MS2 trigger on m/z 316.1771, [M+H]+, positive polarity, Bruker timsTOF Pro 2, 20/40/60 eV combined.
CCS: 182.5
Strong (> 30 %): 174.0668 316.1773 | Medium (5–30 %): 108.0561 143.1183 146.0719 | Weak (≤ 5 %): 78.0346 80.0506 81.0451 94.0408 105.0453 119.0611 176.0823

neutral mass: 315.1695
precursor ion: C16H22N5O2+
fragments: 174.0668 C9H8N3O+, 146.0719 C8H8N3+, 143.1183 C7H15N2O+
formula: C16H21N5O2
rdbe: 9
groups: amide, tertiary amine, morpholine, pyrrolidine, pyrazole, pyrimidine
smiles: Cc1nc2ccnn2c(C)c1C(=O)N1CC2OCCN(C)C2C1
